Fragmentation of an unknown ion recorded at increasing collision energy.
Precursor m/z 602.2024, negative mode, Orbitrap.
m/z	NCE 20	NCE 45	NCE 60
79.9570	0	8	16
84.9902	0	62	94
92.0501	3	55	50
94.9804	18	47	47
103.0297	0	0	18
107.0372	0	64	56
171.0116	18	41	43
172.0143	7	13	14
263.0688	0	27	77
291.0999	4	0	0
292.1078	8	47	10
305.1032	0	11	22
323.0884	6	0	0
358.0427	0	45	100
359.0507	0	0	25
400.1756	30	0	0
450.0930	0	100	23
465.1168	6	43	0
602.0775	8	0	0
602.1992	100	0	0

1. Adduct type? [M-H]-
2. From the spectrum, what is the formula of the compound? C32H28F3N5O4
3. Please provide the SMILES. CCOc1ccc(-n2c(C(C)N(Cc3cccnc3)C(=O)Cc3ccc(OC(F)(F)F)cc3)nc3ncccc3c2=O)cc1
